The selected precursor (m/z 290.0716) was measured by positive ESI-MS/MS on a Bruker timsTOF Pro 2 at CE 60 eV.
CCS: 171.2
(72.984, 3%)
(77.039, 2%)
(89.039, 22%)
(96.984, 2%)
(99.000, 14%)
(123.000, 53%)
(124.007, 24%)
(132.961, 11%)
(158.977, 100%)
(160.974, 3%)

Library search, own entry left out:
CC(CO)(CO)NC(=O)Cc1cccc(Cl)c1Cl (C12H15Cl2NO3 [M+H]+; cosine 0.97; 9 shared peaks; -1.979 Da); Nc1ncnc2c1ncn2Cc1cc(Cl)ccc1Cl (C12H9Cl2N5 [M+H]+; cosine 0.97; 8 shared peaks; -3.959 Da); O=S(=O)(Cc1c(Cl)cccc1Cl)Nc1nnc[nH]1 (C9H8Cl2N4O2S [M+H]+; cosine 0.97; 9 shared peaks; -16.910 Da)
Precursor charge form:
[M+H]+
Formulas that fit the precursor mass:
C7H6F3N9O (-1.4 ppm), C13H17Cl2NO2 (+2.4 ppm), C8H16FNO7S (+4.1 ppm), C7H11F4N5OS (+7.9 ppm); 46 CHNOPSFCl formulas within 10 ppm
Candidate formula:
C13H17Cl2NO2
Which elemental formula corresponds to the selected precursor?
C13H18Cl2NO2+
Precursor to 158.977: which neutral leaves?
C6H13NO2
RDBE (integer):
5
In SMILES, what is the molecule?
OC1(CNCc2cc(Cl)cc(Cl)c2)CCOCC1
